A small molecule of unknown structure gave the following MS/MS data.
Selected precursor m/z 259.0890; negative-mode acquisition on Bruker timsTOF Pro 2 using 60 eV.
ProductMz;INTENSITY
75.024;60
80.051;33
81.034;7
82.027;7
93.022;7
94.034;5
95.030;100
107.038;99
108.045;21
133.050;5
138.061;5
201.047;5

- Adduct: [M-H]-
- Exact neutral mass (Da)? 260.0961
- Molecular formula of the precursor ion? C14H12FN2O2-
- Fragment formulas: 95.030 C6H4F-, 93.022 C5H3NO-, 75.024 C6H3-
- Write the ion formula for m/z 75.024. C6H3-
- Lost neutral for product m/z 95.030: C8H8N2O2
- Top-ranked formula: C14H13FN2O2
- RDB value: 9
- What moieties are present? amide, benzene ring, pyridine, aryl fluoride
- Assigned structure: Cn1cc(C(=O)NCc2cccc(F)c2)ccc1=O
- Chemical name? N-[(3-fluorophenyl)methyl]-1-methyl-6-oxo-1,6-dihydropyridine-3-carboxamide
